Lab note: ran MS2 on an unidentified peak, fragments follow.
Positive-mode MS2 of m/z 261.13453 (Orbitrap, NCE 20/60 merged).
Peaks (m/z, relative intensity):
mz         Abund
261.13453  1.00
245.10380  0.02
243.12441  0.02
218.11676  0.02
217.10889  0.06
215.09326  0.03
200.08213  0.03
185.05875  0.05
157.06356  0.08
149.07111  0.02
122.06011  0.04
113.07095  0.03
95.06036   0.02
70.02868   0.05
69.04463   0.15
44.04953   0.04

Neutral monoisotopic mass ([M+H]+): 261.13453 - 1.0073 = 260.1273 Da
Entry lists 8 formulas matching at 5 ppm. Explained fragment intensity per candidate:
C13H16N4O2 -0.3 ppm, 100%
C8H17ClN8 +3.0 ppm, 73%
C10H17FN4O3 -4.7 ppm, 72%
Note: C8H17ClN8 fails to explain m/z 157.06356, but C13H16N4O2 accounts for it as C9H7N3+.
Consensus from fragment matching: C13H16N4O2 (-0.3 ppm error, RDBE 8).
Consistent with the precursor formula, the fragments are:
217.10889 C11H13N4O+, loss of C2H4O
200.08213 C11H10N3O+, loss of C2H7NO
157.06356 C9H7N3+, loss of C4H10NO2
122.06011 C7H8NO+, loss of C6H9N3O
44.04953 C2H6N+, loss of C11H11N3O2
Cleaved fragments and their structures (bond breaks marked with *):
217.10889 *Nc1ccnc(Nc2ccc(OC)cc2)n1
200.08213 *c1ccnc(Nc2ccc(OC)cc2)n1
122.06011 *Nc1ccc(OC)cc1
Which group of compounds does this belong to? Benzene and substituted derivatives / Aniline and substituted anilines
Identified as Cardiogenol C (C13H16N4O2); SMILES: COc1ccc(Nc2nccc(NCCO)n2)cc1
